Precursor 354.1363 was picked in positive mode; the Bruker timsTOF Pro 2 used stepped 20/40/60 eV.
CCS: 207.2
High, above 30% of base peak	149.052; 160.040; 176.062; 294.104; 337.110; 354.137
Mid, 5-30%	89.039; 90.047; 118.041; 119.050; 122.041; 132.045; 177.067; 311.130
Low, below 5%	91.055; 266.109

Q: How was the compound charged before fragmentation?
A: [M+H]+
Q: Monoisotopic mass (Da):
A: 353.1288
Q: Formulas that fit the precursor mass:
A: C18H16FN5O2 (+0.6 ppm), C14H21F2NO7 (+1.2 ppm), C17H23NO5S (-1.9 ppm), C11H22F3NO8 (-2.1 ppm), C13H14F3N9 (-9.6 ppm); 67 CHNOPSFCl formulas within 10 ppm
Q: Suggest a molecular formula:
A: C18H16FN5O2
Q: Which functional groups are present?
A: amide; urea; benzene ring; pyrazole; aryl fluoride
Q: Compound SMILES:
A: NC(=O)NCc1ccc(C(=O)Nc2c[nH]nc2-c2ccccc2F)cc1
